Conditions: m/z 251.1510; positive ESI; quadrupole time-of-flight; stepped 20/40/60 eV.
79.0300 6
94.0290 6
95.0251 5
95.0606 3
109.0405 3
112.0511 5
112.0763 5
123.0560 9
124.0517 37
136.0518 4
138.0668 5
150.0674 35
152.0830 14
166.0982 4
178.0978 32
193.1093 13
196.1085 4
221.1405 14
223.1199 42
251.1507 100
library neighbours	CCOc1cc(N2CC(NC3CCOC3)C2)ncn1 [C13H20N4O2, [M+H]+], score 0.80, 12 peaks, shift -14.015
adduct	[M+H]+
neutral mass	250.1430
candidate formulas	C12H18N4O2 (+3.0 ppm), C11H23ClN2O2 (-4.3 ppm), C7H19ClN8 (+6.4 ppm); 7 CHNOPSFCl formulas within 10 ppm
formula	C12H18N4O2
fragments	223.1199 C10H15N4O2+, 178.0978 C9H12N3O+, 152.0830 C7H10N3O+, 150.0674 C7H8N3O+, 124.0517 C5H6N3O+
neutral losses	C2H4 (ethylene) to 223.1199
smiles	CCOc1cc(N2CC(NC3COC3)C2)ncn1
name	1-(6-ethoxypyrimidin-4-yl)-N-(oxetan-3-yl)azetidin-3-amine
